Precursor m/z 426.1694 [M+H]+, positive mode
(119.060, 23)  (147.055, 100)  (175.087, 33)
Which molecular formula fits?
C22H24ClN5O2
Precursor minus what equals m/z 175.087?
C12H14ClN3O
Elucidated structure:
O=c1[nH]c2ccccc2n1CCCN1CCC(n2c(=O)[nH]c3cc(Cl)ccc32)CC1
Chemical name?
domperidone
MS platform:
Orbitrap ID-X
Collision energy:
NCE 60%
